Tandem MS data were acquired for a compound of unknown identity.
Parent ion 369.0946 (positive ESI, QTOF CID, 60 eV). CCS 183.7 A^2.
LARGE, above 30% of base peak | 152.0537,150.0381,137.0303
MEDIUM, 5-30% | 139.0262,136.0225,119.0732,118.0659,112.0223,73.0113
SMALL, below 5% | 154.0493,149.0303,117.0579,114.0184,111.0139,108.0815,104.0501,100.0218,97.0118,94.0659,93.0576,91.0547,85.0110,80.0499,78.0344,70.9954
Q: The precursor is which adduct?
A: [M+H]+
Q: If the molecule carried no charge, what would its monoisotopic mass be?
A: 368.0864
Q: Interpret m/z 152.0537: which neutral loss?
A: C8H11NO4S
Q: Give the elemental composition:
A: C16H20N2O4S2
Q: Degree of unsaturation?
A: 8
Q: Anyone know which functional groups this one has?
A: methoxy, sulfonamide, benzene ring, thiazole
Q: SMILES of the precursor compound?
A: COc1cc(OC)cc(S(=O)(=O)NC(c2ncc(C)s2)C2CC2)c1
